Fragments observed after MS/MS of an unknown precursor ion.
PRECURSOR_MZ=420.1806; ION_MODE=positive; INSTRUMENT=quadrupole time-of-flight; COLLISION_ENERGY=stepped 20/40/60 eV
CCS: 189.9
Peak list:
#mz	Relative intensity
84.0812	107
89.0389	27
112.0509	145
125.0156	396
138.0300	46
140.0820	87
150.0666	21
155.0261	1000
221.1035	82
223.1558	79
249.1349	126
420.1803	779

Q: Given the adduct [M+H]+, what is the neutral mass? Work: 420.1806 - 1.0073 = 419.1733 Da.
131 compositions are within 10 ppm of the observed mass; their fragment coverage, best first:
C16H27F2N7S2 -1.0 ppm, 100%
C15H23F2N7O5 +1.1 ppm, 100%
C18H25N7O3S -1.5 ppm, 100%
C20H26ClN5O3 +2.2 ppm, 100%
Product-ion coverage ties C20H26ClN5O3 with C16H27F2N7S2; formula assigned as C20H26ClN5O3 (+2.2 ppm, RDBE 10).
MS2 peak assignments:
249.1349 C12H17N4O2+, loss of C8H10ClNO
221.1035 C10H13N4O2+, loss of C10H14ClNO
155.0261 C8H8ClO+, loss of C12H19N5O2
140.0820 C6H10N3O+, loss of C14H17ClN2O2
125.0156 C7H6Cl+, loss of C13H21N5O3; chlorobenzyl
112.0509 C4H6N3O+, loss of C16H21ClN2O2
84.0812 C5H10N+, loss of C15H17ClN4O3; tetrahydropyridinium (piperidine type)
Substructures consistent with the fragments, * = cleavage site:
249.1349 *C(=O)N1CCC(Nc2cc(OCC)ncn2)CC1
221.1035 *Oc1cc(NC2CCN(C(*)=O)CC2)ncn1
155.0261 *Cc1ccc(Cl)cc1OC
140.0820 *Nc1cc(OCC)ncn1
Pretty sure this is CCOc1cc(NC2CCN(C(=O)NCc3ccc(Cl)cc3OC)CC2)ncn1 - formula checks out as C20H26ClN5O3.
